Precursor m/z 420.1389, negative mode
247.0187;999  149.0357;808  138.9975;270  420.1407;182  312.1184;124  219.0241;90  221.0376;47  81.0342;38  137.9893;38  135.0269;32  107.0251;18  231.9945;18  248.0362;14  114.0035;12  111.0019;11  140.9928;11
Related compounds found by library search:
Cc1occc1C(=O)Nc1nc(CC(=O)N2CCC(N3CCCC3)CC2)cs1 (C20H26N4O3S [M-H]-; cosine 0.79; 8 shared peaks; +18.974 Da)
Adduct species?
[M-H]-
Computed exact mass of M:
421.1460
Formulas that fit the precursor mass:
C23H23N3O3S (+0.4 ppm), C19H25ClN5O2P (+6.5 ppm), C16H23F3N5O3P (-6.8 ppm), C14H26ClF2N3O7 (+8.2 ppm); 177 CHNOPSFCl formulas within 10 ppm
Which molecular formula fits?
C23H23N3O3S
Annotated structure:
c1(C(=O)Nc2nc(CC(=O)N3CCCC3C=Cc3ccccc3)cs2)ccoc1C
Instrument:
Bruker timsTOF Pro 2
Which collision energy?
40 eV
CCS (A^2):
203.7
